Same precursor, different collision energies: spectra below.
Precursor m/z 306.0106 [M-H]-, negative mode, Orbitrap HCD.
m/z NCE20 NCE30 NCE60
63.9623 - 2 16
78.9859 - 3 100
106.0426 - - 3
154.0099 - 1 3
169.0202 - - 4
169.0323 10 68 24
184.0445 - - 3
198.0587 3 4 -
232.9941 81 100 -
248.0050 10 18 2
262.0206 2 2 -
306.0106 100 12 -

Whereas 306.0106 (C10H12NO6S2-) is the most intense fragment under gentle conditions, 78.9859 (CH3O2S-) prevails under harsh ones.
FORMULA	C10H13NO6S2
SMILES	Cc1ccc(S(C)(=O)=O)cc1S(=O)(=O)NCC(=O)O
